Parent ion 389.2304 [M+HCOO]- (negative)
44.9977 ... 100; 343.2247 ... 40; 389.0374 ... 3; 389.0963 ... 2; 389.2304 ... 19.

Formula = C18H28N6O
Fragments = 343.2247 C18H27N6O-
Smiles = C1(NC(=O)NC(C)c2nnc3ccccn23)CC(C)(C)NC(C)(C)C1
Instrument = Orbitrap ID-X
Collision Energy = NCE 15
